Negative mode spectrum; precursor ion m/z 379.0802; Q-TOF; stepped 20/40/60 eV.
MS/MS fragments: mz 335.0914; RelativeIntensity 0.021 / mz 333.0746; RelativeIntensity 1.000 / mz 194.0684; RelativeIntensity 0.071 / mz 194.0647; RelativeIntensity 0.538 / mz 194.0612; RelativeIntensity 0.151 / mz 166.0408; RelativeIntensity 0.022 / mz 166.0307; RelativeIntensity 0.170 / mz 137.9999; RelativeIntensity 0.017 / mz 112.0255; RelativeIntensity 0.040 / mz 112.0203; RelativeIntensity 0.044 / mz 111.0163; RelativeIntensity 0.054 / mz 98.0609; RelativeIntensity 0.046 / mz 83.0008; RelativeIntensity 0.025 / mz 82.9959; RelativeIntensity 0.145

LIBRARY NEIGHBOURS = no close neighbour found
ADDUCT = [M+HCOO]-
CANDIDATE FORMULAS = C11H19ClF3N2O2P (-1.4 ppm), C16H10N6O3 (+1.7 ppm), C10H17F3N2O5S (+2.9 ppm), C16H18N2O2S2 (+3.1 ppm), C14H9F3N6O (+9.0 ppm); 98 CHNOPSFCl formulas within 10 ppm
FORMULA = C16H18N2O2S2
FRAGMENTS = 333.0746 C16H17N2O2S2-; 194.0647 C10H12NOS-; 111.0163 C5H5NS-; 98.0609 C5H8NO-; 82.9959 C4H3S-
NEUTRAL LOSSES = CH2O2 (formic acid from the adduct) to 333.0746
GROUPS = amide, thiophene
SMILES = O=C(NCc1ccsc1)C1(C(=O)NCc2ccsc2)CCC1
